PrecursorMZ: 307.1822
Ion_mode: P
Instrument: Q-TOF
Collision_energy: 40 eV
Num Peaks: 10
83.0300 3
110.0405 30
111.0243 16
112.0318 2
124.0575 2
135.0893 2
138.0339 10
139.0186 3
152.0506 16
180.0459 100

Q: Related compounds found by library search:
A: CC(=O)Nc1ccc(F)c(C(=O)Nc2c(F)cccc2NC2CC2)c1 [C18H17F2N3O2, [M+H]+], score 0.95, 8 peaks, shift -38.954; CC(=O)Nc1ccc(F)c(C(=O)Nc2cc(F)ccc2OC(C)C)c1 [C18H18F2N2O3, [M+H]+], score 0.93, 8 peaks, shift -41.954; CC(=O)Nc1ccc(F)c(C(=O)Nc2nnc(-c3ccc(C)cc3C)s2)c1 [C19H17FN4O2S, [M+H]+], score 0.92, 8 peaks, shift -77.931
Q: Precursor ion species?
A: [M+H-H2O]+
Q: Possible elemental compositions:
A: C17H25FN2O3 (+1.8 ppm), C10H22F2N8O2 (+6.5 ppm), C25H24 (-7.1 ppm), C15H24F4N2O (+9.3 ppm); 26 CHNOPSFCl formulas within 10 ppm
Q: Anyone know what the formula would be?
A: C17H25FN2O3
Q: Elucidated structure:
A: c1(F)ccc(NC(C)=O)cc1C(=O)NCC(C)(O)CCC(C)C
